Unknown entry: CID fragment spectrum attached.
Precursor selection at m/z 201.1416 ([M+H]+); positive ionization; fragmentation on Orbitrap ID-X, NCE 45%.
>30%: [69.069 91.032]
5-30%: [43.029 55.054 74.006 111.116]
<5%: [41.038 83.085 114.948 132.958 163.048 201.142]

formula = C10H20N2S
groups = thioether
smiles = CSC1=NC(C)(C)CCC(C)(C)N1
